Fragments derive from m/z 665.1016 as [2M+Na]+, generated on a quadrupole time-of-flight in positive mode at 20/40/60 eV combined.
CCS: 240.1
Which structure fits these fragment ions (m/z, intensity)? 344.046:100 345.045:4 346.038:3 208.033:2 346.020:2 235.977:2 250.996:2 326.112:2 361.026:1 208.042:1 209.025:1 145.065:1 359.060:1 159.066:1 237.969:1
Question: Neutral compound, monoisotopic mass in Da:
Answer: 321.0559
Question: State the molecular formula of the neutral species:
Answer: C12H11F4N3OS
